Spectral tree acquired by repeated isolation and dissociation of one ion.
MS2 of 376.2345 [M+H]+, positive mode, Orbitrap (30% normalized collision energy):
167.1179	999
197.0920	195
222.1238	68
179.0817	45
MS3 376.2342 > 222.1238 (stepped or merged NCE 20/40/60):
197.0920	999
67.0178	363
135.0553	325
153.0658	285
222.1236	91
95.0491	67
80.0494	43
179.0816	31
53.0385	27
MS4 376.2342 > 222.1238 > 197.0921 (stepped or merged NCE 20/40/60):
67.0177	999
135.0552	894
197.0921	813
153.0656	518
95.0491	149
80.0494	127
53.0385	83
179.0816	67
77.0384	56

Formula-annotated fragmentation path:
C19H30N5O3+ -(C8H14N2O)-> C11H16N3O2+
{"formula": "C19H29N5O3", "smiles": "O=C(c1n[nH]c2c1CC(C)OC2C)N(C)Cc1c(C)nn(CCOC)c1C"}
